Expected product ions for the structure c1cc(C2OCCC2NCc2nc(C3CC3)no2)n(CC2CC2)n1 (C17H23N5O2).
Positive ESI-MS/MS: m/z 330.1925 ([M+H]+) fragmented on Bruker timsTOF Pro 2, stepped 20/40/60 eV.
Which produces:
81.045: 478 = C4H5N2+; 119.061: 261 = C7H7N2+; 135.090: 252 = C8H11N2+; 148.088: 669 = C8H10N3+; 220.145: 505 = C12H18N3O+; 258.135: 444 = C13H16N5O+; 312.182: 340 = C17H22N5O+; 330.193: 1000 = C17H24N5O2+
CCS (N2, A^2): 175.5
